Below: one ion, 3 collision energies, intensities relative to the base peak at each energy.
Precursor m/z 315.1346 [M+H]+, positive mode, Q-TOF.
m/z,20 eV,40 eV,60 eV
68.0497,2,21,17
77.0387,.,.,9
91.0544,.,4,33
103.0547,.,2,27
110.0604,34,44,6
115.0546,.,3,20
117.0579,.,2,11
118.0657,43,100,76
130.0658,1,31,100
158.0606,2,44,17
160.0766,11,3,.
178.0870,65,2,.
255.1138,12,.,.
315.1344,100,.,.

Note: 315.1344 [C17H19N2O4+] is the top peak at low CE, replaced by 130.0658 [C9H8N+] once the energy is high.
formula	C17H18N2O4
smiles	Cc1noc(C)c1CC(=O)N1CC(CC(=O)O)c2ccccc21
